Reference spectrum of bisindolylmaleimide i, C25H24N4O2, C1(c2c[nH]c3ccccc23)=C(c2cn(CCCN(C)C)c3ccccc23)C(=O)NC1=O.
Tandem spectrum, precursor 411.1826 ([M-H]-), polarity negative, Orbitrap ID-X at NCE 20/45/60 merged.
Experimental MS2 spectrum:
strong [30-100%]: [324.0765, 325.0841, 411.1810]
medium [5-30%]: [65.9981, 116.0502, 165.0454, 254.0840, 280.0871]
weak [0-5%]: [41.9982, 209.0349, 338.0922]
